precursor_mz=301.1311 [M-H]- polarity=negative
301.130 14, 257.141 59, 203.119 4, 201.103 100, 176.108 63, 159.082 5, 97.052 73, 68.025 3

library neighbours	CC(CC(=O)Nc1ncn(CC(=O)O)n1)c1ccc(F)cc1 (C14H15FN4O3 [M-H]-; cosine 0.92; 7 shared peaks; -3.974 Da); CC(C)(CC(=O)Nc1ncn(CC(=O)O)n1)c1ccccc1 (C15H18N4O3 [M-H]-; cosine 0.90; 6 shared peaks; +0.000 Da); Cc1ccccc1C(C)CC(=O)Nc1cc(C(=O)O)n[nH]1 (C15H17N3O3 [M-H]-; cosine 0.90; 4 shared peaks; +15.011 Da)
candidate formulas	C15H18N4O3 (+1.6 ppm), C13H20F2N4S (+2.3 ppm), C9H20F2N4O5 (-6.0 ppm), C10H24FN2O5P (-7.6 ppm); 33 CHNOPSFCl formulas within 10 ppm
formula	C15H18N4O3
fragments	257.141 C14H17N4O-; 176.108 C11H14NO-; 97.052 C3H5N4-
neutral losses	CO2 (carbon dioxide) to 257.141
rdbe	9
smiles	Cc1ccc(CCC(=O)Nc2ncn(CC(=O)O)n2)c(C)c1
instrument	Bruker timsTOF Pro 2
collision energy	20 eV
ccs	174.2
